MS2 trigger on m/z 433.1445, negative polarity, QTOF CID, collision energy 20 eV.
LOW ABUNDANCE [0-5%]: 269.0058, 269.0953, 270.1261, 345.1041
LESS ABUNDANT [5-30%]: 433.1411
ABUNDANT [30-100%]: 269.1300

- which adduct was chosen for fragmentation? [M+HCOO]-
- Which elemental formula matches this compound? C20H24N2O4S
- Which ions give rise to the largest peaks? 269.1300 C16H17N2O2-
- Deduced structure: c1ccc(CCC(=O)N(Cc2cccnc2)C2CCS(=O)(=O)C2)cc1OC
